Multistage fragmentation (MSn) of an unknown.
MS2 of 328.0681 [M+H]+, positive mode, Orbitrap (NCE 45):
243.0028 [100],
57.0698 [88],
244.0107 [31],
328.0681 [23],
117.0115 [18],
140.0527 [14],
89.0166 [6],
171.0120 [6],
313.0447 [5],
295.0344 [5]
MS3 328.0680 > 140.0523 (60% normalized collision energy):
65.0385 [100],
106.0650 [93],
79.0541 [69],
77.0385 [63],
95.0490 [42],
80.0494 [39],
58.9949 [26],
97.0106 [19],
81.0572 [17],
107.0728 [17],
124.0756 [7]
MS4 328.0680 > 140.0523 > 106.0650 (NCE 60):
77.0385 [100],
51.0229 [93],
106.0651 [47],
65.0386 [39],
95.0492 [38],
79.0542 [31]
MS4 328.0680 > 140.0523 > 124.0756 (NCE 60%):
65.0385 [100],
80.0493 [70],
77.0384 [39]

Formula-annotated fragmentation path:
C14H16ClFN3OS+ -(C7H6ClFN2O)-> C7H10NS+ -(H2S)-> C7H8N+
{"formula": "C14H15ClFN3OS", "smiles": "CC(C)(C)C(=O)c1sc(Nc2ccc(F)c(Cl)c2)nc1N", "name": "1-[4-amino-2-(3-chloro-4-fluoroanilino)-1,3-thiazol-5-yl]-2,2-dimethyl-1-propanone"}
